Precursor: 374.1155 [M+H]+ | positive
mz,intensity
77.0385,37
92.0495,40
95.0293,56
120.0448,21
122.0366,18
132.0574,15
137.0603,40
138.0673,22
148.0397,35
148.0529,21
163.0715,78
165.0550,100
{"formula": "C18H16FN3O5", "fragments": "148.0397 C8H6NO2+; 120.0448 C7H6NO+; 95.0293 C6H4F+; 77.0385 C6H5+", "diagnostic_ions": "77.0385 = phenyl", "smiles": "COc1ccc(-c2nonc2NC(=O)COc2ccc(F)cc2)cc1OC", "instrument": "Bruker timsTOF Pro 2", "collision_energy": "60 eV", "ccs": "184.1"}
